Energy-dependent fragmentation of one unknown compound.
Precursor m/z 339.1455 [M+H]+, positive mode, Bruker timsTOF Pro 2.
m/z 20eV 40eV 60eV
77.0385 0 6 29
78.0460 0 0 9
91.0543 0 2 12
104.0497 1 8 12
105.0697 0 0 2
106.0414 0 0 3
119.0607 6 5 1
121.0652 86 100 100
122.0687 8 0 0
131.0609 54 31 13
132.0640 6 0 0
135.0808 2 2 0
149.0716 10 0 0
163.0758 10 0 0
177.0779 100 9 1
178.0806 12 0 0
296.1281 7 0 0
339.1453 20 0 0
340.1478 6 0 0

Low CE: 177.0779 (C8H9N4O+) most intense. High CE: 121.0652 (C8H9O+) most intense.
Fragments	177.0779 C8H9N4O+, 163.0758 C10H11O2+, 121.0652 C8H9O+, 91.0543 C7H7+, 77.0385 C6H5+
Formula	C18H18N4O3
Smiles	COc1ccc(CCC(=O)OCc2nnnn2-c2ccccc2)cc1
Name	(1-phenyl-1H-1,2,3,4-tetrazol-5-yl)methyl 3-(4-methoxyphenyl)propanoate
